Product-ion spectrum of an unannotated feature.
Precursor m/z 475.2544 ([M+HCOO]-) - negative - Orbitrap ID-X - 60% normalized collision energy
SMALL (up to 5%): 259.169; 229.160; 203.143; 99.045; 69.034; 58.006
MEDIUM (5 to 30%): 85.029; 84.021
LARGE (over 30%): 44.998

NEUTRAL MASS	430.2567
PRECURSOR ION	C23H39O10-
FRAGMENTS	99.045 C5H7O2-, 85.029 C4H5O2-, 84.021 C4H4O2-, 69.034 C4H5O-, 44.998 CHO2-
FORMULA	C22H38O8
RDBE	4
CLASS	Carbohydrates and carbohydrate conjugates
GROUPS	alcohol; methoxy; epoxide
SMILES	COC1OC(OC)C(O)(CCC2(C)C(C)CCC3(C)C2CC(O)C(O)C32CO2)C1O
